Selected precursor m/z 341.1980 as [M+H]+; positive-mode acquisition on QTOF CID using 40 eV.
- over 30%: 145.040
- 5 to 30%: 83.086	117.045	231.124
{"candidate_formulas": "C13H30Cl2N6 (-0.5 ppm), C19H24N4O2 (+2.3 ppm), C9H22F2N10O2 (+3.5 ppm), C11H29ClN8S (-5.1 ppm); 37 CHNOPSFCl formulas within 10 ppm", "formula": "C19H24N4O2", "fragments": "145.040 C8H5N2O+; 117.045 C7H5N2+; 83.086 C6H11+", "groups": "amide; benzene ring; piperazine; imidazole", "smiles": "O=C(c1ccc2[nH]cnc2c1)N1CCN(C(=O)C2CCCCC2)CC1"}
